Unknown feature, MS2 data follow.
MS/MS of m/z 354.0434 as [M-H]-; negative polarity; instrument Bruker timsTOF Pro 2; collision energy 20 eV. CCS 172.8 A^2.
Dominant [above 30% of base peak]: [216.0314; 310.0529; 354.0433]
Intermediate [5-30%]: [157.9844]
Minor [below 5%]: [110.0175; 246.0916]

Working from [M-H]-: M = 354.0434 + 1.0073 = 355.0507 Da.
Of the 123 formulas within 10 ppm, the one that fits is C13H13F4NO4S (+1.5 ppm, RDBE 6).
Which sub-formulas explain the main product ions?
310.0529 C12H12F4NO2S-, loss of carbon dioxide (CO2)
216.0314 C6H9F3NO2S-, loss of C7H3FO2
157.9844 C6H3FO2S-, loss of C7H9F3NO2
Cleaved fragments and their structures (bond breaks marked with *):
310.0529 *c1ccc(F)c(S(=O)(=O)N2CCCC(C(F)(F)F)C2)c1
216.0314 *S(=O)(=O)N1CCCC(C(F)(F)F)C1
157.9844 *c1ccc(F)c(S(*)(=O)=O)c1
Verdict: O=C(O)c1ccc(F)c(S(=O)(=O)N2CCCC(C(F)(F)F)C2)c1 (formula C13H13F4NO4S).
